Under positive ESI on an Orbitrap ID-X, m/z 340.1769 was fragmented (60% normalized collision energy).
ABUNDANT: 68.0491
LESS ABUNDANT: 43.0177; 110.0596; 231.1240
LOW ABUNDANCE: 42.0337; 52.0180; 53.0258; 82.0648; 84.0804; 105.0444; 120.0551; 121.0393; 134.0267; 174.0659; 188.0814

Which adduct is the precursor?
[M+H]+
Which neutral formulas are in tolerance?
C18H21N5O2 (+0.3 ppm), C10H22F5N5O2 (+0.8 ppm), C18H29NOS2 (+1.7 ppm), C13H22ClN9 (+2.8 ppm), C15H27F2NO3S (+4.9 ppm); 17 CHNOPSFCl formulas within 5 ppm
What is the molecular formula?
C18H21N5O2
Assign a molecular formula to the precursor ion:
C18H22N5O2+
Diagnostic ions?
84.0804 = tetrahydropyridinium (piperidine type)
Structure, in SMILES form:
Cc1noc(C)c1CN1CCCC(c2nc(-c3ccncc3)no2)C1
